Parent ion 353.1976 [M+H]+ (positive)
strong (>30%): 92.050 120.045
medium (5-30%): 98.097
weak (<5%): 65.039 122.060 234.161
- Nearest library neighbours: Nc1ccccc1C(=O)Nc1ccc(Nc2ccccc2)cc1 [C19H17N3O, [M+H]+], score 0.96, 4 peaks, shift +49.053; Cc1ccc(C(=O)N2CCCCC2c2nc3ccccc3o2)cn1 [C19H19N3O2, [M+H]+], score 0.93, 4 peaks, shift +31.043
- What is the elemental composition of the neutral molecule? C20H24N4O2
- Note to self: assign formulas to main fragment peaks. 234.161 C13H20N3O+; 120.045 C7H6NO+; 98.097 C6H12N+; 92.050 C6H6N+
- Calculate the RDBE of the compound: 11
- Enter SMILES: C(=O)(NCCC1CCN(C(=O)c2cnccc2C)C1)c1cnccc1C
- Instrument: Bruker timsTOF Pro 2
- CE: 40 eV
- Collision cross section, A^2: 185.5
